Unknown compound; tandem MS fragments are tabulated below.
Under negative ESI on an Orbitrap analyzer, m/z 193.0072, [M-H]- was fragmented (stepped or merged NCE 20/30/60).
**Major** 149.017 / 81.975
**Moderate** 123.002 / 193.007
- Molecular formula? C8H6N2O2S
- Structure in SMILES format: Cc1nsc2ncc(C(=O)O)cc12
- Name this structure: 3-methyl-[1,2]thiazolo[5,4-b]pyridine-5-carboxylic acid
